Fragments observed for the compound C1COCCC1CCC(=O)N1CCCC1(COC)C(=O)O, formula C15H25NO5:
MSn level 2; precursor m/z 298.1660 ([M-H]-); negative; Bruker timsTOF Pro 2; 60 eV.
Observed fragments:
82.067 1.00
71.014 0.57
80.049 0.37
83.050 0.23
107.050 0.13
109.067 0.13
139.078 0.09
107.056 0.09
Ion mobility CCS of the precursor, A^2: 171.8
